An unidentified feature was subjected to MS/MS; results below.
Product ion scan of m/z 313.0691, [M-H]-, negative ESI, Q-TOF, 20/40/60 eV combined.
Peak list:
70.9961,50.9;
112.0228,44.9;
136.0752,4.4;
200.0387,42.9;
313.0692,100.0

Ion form [M-H]-; neutral M computed as 313.0691 + 1.0073 = 314.0764.
Against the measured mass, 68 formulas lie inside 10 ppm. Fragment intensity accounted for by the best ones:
C13H18N2O3S2 +1.6 ppm, 100%
C8H10F4N6O3 +4.2 ppm, 100%
C14H11FN6S +4.4 ppm, 100%
Fragment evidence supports C13H18N2O3S2 and C8H10F4N6O3 equally; accepted formula C13H18N2O3S2 at +1.6 ppm with RDBE 6.
Fragments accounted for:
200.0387 C8H10NO3S-, loss of C5H7NS
136.0752 C8H10NO-, loss of C5H7NO2S2
112.0228 C5H6NS-, loss of C8H11NO3S
70.9961 C3H3S-, loss of C10H14N2O3S
Hence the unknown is C1CC2CC(NC(=O)c3sc(C)nc3C)CC1S2(=O)=O, corresponding to C13H18N2O3S2.
